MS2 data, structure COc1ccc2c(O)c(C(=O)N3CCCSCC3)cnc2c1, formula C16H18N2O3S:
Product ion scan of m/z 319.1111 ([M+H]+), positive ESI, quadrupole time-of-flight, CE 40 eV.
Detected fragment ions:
intense: 202.051 [C11H8NO3+]
moderate: 118.069 [C5H12NS+] 146.061 [C9H8NO+] 174.055 [C10H8NO2+]
faint: 158.061 [C10H8NO+] 159.032 [C9H5NO2+] 187.027
CCS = 172.8
